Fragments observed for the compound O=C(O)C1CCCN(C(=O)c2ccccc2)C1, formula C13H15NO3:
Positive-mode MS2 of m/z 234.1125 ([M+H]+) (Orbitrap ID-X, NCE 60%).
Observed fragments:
Product m/z  Rel. Int.  annotation
51.0229  2  C4H3+
53.0385  5  C4H5+
77.0384  16  C6H5+
84.0806  3  C5H10N+
95.0490  79  C6H7O+
105.0336  100  C7H5O+
